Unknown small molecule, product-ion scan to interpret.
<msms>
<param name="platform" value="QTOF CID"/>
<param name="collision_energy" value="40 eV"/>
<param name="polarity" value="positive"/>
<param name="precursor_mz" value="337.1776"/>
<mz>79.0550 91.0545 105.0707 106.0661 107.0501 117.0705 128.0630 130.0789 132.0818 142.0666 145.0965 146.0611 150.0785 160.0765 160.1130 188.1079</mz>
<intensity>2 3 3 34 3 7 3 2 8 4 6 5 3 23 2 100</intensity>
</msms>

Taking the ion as [M+H]+, the neutral mass is 337.1776 - 1.0073 = 336.1703 Da.
There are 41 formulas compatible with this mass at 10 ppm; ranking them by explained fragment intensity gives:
C18H20N6O +1.4 ppm, 100%
C15H21FN6O2 -2.0 ppm, 100%
C15H24N6OS -8.6 ppm, 100%
C16H25N4O2P -3.5 ppm, 96%
C17H24N2O5 +5.4 ppm, 96%
Tie-break: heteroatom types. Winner C18H20N6O (+1.4 ppm, RDBE 12); runner-up C15H21FN6O2 needs more element kinds.
Observed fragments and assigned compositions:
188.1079 C12H14NO+, loss of C6H7N5
160.0765 C10H10NO+, loss of C8H11N5
150.0785 C6H8N5+, loss of C12H13NO
146.0611 C9H8NO+, loss of C9H13N5
142.0666 C10H8N+, loss of C8H13N5O
132.0818 C9H10N+, loss of C9H11N5O
106.0661 C7H8N+, loss of C11H13N5O
Substructures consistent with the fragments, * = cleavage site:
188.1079 *Cc1cccc(NC(=O)C2CCC2)c1
150.0785 *Nc1ncnc2c1cnn2C
Best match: N-{3-[({1-methyl-1H-pyrazolo[3,4-d]pyrimidin-4-yl}amino)methyl]phenyl}cyclobutanecarboxamide (C18H20N6O), SMILES Cn1ncc2c(NCc3cccc(NC(=O)C4CCC4)c3)ncnc21
Alternative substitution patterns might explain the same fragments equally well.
